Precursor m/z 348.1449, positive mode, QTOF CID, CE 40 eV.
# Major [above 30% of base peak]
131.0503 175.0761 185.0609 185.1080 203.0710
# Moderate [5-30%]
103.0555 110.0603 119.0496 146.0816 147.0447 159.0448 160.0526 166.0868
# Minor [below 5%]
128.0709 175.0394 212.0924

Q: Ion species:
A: [M+H]+
Q: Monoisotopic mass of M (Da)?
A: 347.1369
Q: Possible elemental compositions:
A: C18H21NO6 (+2.1 ppm), C10H24F2N5O2PS (+5.7 ppm), C13H19F2N5O4 (-8.3 ppm); 64 CHNOPSFCl formulas within 10 ppm
Q: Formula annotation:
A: C18H21NO6
Q: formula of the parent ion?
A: C18H22NO6+
Q: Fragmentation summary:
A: 203.0710 C12H11O3+, 185.0609 C12H9O2+, 175.0761 C11H11O2+, 147.0447 C9H7O2+, 131.0503 C9H7O+
Q: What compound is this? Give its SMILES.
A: O=C(C1CC1c1ccc2c(c1)OCCO2)N1CCC(O)(C(=O)O)CC1
Q: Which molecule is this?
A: 1-[2-(2,3-dihydro-1,4-benzodioxin-6-yl)cyclopropanecarbonyl]-4-hydroxypiperidine-4-carboxylic acid
